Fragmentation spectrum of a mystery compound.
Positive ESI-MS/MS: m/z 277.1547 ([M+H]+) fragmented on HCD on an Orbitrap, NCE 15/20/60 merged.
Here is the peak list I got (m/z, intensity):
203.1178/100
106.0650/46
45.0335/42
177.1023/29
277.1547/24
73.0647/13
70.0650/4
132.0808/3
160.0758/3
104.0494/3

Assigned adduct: [M+H]+. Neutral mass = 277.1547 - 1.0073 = 276.1474 Da.
5 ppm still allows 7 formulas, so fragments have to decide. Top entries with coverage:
C15H20N2O3 +0.1 ppm, 100%
C8H20N8OS -2.4 ppm, 43%
C9H21N6O2P +3.8 ppm, 98%
Of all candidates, C15H20N2O3 explains the product ions best (+0.1 ppm, RDBE 7).
How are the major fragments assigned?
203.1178 C12H15N2O+, loss of C3H6O2
177.1023 C10H13N2O+, loss of C5H8O2
106.0650 C7H8N+, loss of C8H13NO3
73.0647 C4H9O+, loss of C11H12N2O2
45.0335 C2H5O+, loss of C13H16N2O2
The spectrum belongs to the C15H20N2O3 compound CCOC(C)C(=O)NC1CCN(c2ccccc2)C1=O.
